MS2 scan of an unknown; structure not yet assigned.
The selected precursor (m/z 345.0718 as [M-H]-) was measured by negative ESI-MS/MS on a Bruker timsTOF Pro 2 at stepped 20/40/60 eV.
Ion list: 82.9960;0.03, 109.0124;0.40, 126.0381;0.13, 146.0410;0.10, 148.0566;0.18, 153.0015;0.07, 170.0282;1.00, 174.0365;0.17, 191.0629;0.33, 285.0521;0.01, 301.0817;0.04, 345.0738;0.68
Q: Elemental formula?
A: C17H15FN2O3S
Q: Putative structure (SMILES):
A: O=C(O)CC(NC(=O)Cc1c[nH]c2cc(F)ccc12)c1cccs1
